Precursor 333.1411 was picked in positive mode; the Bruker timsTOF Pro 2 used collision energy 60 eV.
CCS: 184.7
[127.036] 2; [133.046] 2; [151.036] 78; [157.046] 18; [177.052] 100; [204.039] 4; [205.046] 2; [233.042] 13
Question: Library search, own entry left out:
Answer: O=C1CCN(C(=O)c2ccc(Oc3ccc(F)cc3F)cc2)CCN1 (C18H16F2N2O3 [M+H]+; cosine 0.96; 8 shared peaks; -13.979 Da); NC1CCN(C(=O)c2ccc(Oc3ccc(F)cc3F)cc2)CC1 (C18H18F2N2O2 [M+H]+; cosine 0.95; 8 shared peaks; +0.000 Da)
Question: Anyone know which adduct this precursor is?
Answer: [M+H]+
Question: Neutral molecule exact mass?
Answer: 332.1336
Question: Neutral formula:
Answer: C18H18F2N2O2
Question: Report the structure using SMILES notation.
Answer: O=C(c1ccc(Oc2ccc(F)cc2F)cc1)N1CCCNCC1
Question: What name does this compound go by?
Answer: 1-[4-(2,4-difluorophenoxy)benzoyl]-1,4-diazepane
